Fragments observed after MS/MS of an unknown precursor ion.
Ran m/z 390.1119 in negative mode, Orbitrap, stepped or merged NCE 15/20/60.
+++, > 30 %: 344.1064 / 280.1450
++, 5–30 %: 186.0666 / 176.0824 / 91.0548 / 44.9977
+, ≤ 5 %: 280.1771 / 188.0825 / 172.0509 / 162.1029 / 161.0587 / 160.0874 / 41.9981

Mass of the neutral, [M+HCOO]- basis: 390.1119 - 44.9982 = 345.1137 Da
5 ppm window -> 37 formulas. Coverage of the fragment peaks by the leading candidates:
C13H23F3NO2PS -0.6 ppm, 94%
C10H22ClFN5O3P +1.2 ppm, 90%
C15H21F2N3S2 -2.3 ppm, 99%
C17H19N3O3S -2.9 ppm, 99%
Tie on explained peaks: C17H19N3O3S vs C15H21F2N3S2. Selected C17H19N3O3S at -2.9 ppm, RDBE 10.
The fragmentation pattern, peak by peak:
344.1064 C17H18N3O3S-, loss of formic acid from the adduct (CH2O2)
280.1450 C17H18N3O-, loss of CH2O4S
91.0548 C7H7-, loss of C11H13N3O5S
Structure: Cc1cc2c(cc1NC(=O)Cc1ccccc1)N(C)S(=O)(=O)N2C (C17H19N3O3S).
